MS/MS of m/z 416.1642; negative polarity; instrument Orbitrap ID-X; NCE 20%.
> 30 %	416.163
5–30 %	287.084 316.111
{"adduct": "[M-H]-", "formula": "C21H27N3O4S", "name": "autogramin-2", "smiles": "CC(C)Oc1ccc(C(=O)Nc2nc3c(s2)CN(C(=O)OC(C)(C)C)CC3)cc1"}
